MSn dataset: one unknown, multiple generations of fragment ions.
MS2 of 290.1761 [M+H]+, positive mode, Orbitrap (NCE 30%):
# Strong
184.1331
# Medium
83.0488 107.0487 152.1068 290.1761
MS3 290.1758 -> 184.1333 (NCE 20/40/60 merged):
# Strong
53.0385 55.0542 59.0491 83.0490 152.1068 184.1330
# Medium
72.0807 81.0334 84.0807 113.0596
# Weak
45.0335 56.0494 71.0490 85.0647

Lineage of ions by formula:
C17H24NO3+ -(C7H6O)-> C10H18NO2+
{"formula": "C17H23NO3", "smiles": "c12ccccc1OC(C)(C)CN(CC1(C(=O)OC)CC1)C2"}
